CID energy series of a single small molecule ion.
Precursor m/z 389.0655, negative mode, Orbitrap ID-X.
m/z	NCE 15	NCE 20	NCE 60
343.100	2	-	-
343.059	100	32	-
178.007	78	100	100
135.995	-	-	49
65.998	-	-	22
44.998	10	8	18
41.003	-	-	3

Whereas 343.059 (C16H12ClN4O3-) is the most intense fragment under gentle conditions, 178.007 (C9H5ClNO-) prevails under harsh ones.
Fragmented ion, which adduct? [M+HCOO]-
Can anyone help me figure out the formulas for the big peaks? 343.059 C16H12ClN4O3-; 178.007 C9H5ClNO-; 65.998 C3NO-
Empirical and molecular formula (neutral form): C16H13ClN4O3
Compound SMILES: Cn1nc(C(=O)NCc2cc(-c3ccc(Cl)cc3)on2)ccc1=O
